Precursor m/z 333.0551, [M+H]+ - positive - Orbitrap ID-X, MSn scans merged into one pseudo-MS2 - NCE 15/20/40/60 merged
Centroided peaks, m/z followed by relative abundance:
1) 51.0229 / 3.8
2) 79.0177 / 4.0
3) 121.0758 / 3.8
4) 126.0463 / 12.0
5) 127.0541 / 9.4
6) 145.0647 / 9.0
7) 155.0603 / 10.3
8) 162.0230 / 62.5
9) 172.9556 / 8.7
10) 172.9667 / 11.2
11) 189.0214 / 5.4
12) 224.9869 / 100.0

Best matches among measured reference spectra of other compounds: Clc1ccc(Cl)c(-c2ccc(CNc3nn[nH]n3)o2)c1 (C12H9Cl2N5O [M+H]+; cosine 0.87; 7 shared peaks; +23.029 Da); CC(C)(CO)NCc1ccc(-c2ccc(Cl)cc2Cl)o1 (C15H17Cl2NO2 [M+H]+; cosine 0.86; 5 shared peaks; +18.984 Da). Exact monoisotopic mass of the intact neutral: 332.0483. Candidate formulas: C11H19F2O3PS2 (-0.9 ppm), C17H14Cl2N2O (-1.5 ppm), C20H9FO4 (-2.0 ppm); 49 CHNOPSFCl formulas within 5 ppm. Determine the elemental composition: C17H14Cl2N2O. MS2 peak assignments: 224.9869 C11H7Cl2O+; 162.0230 C10H7Cl+; 121.0758 C7H9N2+; 79.0177 C5H3O+; 51.0229 C4H3+. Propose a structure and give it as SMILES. N(Cc1ccccn1)Cc1ccc(-c2cc(Cl)cc(Cl)c2)o1.
